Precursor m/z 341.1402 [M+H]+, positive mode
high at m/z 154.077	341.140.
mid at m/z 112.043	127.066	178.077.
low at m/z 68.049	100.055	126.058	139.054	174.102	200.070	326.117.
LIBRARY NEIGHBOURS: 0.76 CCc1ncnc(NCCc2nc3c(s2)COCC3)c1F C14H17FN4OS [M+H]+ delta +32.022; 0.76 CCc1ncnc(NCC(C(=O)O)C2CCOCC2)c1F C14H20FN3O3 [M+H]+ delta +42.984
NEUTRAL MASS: 340.1336
CANDIDATE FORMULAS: C18H17FN4O2 (-1.9 ppm), C13H20F4N4S (-4.6 ppm), C12H23Cl2FN6 (-4.7 ppm); 31 CHNOPSFCl formulas within 5 ppm
FORMULA: C18H17FN4O2
FRAGMENTS: 326.117 C17H15FN4O2+, 178.077 C9H9FN3+, 154.077 C7H9FN3+, 127.066 C6H8FN2+, 112.043 C5H5FN2+
NEUTRAL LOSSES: CH3 (a methyl radical) to 326.117
NAME: 5-(6-ethyl-5-fluoropyrimidin-4-yl)-2-phenyl-octahydropyrrolo[3,4-c]pyrrole-1,3-dione
SMILES: c1(F)c(CC)ncnc1N1CC2C(=O)N(c3ccccc3)C(=O)C2C1
INSTRUMENT: Orbitrap ID-X
COLLISION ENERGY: merged NCE 20/60/75
